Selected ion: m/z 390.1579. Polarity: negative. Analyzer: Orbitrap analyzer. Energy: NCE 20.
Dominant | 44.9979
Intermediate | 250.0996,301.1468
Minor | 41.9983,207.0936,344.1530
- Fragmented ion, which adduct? [M+HCOO]-
- Which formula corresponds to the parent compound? C17H20FN5O2
- Which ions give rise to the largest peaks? 250.0996 C12H13FN3O2-; 207.0936 C11H12FN2O-; 41.9983 CNO-
- Proposed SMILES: Cc1[nH]ncc1CNC(=O)N1CCN(C(=O)c2cccc(F)c2)CC1
- Name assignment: 4-(3-fluorobenzoyl)-N-[(3-methyl-1H-pyrazol-4-yl)methyl]piperazine-1-carboxamide
